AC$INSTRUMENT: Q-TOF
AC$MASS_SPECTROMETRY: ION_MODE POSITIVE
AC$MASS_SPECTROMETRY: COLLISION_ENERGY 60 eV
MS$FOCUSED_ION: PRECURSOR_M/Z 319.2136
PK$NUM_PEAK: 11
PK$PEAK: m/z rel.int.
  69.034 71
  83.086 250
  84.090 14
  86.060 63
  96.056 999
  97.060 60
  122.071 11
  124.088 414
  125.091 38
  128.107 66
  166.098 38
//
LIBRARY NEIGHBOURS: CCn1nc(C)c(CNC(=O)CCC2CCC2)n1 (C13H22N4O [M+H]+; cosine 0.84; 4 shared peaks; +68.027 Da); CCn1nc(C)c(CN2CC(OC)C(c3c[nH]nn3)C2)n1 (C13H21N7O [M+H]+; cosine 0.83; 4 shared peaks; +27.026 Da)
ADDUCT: [M+H]+
NEUTRAL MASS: 318.2056
FORMULA: C17H26N4O2
FRAGMENTS: 166.098 C8H12N3O+; 128.107 C7H14NO+; 124.088 C6H10N3+; 96.056 C4H6N3+; 86.060 C4H8NO+; 83.086 C6H11+; 69.034 C4H5O+
GROUPS: amide, pyrazole
SMILES: CC(CC(=O)N1CCCn2nccc21)NC(=O)C1CCCCC1
